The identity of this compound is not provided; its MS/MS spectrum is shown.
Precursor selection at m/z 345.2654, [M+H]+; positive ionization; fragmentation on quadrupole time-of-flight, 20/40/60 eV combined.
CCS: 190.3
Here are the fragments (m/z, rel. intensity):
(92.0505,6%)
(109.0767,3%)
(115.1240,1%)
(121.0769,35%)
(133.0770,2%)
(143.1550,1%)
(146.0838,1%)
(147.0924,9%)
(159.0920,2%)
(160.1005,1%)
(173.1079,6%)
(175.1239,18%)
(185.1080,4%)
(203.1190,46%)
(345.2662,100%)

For [M+H]+ the neutral molecule weighs 345.2654 - 1.0073 = 344.2581.
11 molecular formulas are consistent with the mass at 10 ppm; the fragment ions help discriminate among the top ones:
C20H32N4O +1.5 ppm, 100%
C17H33FN4O2 -1.8 ppm, 4%
C10H30F2N10O +2.6 ppm, 45%
C18H37N2O2P -3.3 ppm, 4%
C13H29FN10 +6.0 ppm, 36%
Consensus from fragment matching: C20H32N4O (+1.5 ppm error, RDBE 7).
Explained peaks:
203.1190 C12H15N2O+, loss of C8H18N2
185.1080 C12H13N2+, loss of C8H20N2O
175.1239 C11H15N2+, loss of C9H18N2O
173.1079 C11H13N2+, loss of C9H20N2O
147.0924 C9H11N2+, loss of C11H22N2O
121.0769 C7H9N2+, loss of C13H24N2O
92.0505 C6H6N+, loss of C14H27N3O
Assign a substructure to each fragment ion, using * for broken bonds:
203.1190 *C(=O)C1CCN(c2ccc(C)cn2)CC1
175.1239 *C1CCN(c2ccc(C)cn2)CC1
173.1079 *C1CCN(c2ccc(C)cn2)CC1
92.0505 *c1ccc(C)cn1
We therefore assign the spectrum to CCN(CC)C1CCN(C(=O)C2CCN(c3ccc(C)cn3)CC2)C1, a compound of formula C20H32N4O.
Stereochemistry: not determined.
